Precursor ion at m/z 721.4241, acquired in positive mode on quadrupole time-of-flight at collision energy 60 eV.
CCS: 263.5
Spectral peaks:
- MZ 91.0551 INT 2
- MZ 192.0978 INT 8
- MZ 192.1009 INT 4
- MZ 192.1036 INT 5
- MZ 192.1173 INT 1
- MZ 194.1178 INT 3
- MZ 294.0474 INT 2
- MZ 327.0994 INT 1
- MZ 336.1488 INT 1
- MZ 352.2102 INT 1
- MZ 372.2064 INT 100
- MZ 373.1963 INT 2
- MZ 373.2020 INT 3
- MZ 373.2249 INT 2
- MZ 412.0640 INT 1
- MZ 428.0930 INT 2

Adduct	[2M+Na]+
Formula	C19H28FN3O2
Smiles	CC(C)(C)C(=O)NCCCC(=O)Nc1c(F)cccc1N1CCCC1
